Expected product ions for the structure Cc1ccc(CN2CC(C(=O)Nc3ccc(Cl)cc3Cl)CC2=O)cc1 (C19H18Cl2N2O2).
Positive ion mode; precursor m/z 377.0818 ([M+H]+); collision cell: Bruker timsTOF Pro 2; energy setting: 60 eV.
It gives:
>30% | 105.070 [C8H9+]
5-30% | 79.054 [C6H7+] / 77.039 [C6H5+] / 103.054 [C8H7+]
